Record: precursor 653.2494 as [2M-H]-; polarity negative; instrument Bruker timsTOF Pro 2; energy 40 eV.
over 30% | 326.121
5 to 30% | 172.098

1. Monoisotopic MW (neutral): 327.1282
2. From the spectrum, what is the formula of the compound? C16H19F2NO4
3. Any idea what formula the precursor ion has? C32H37F4N2O8-
4. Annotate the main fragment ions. 326.121 C16H18F2NO4-; 172.098 C8H14NO3-
5. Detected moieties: carboxylic acid, amide, benzene ring, aryl fluoride
6. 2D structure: O=C(Cc1ccc(F)cc1F)NCC(C(=O)O)C1CCOCC1
